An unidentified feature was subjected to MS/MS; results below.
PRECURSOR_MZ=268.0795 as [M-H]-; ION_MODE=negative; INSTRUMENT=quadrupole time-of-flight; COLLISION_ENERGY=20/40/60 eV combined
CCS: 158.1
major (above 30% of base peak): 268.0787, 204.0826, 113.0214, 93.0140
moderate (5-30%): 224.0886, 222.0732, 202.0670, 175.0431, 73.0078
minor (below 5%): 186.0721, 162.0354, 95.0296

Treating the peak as [M-H]- leaves a neutral of 268.0795 + 1.0073 = 269.0868 Da.
Got 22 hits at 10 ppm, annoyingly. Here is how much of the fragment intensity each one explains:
C8H19N3O3S2 0.0 ppm, 96%
C13H13F2NO3 +1.6 ppm, 100%
C7H14F2N5O2P +5.4 ppm, 96%
C6H10F3N7O2 +7.3 ppm, 96%
C11H10F3N5 -7.6 ppm, 98%
Assigning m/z 224.0886 as C12H12F2NO- works for C13H13F2NO3; the same peak has no subformula in C11H10F3N5.
C13H13F2NO3 was retained as the molecular formula: +1.6 ppm, RDBE 7, best fragment agreement.
Top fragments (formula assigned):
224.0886 C12H12F2NO-, loss of carbon dioxide (CO2)
222.0732 C12H10F2NO-, loss of formic acid (or H2O + CO) (CH2O2)
204.0826 C12H11FNO-, loss of CHFO2
202.0670 C12H9FNO-, loss of CH3FO2
113.0214 C6H3F2-, loss of C7H9NO3
93.0140 C6H2F-, loss of C7H10FNO3
73.0078 C6H-, loss of C7H11F2NO3
Cleaved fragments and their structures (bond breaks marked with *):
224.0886 *C1CCCCN1C(=O)c1cc(F)ccc1F
222.0732 *C1CCCCN1C(=O)c1cc(F)ccc1F
113.0214 *c1cc(F)ccc1F
It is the C13H13F2NO3 compound drawn as O=C(O)C1CCCCN1C(=O)c1cc(F)ccc1F.
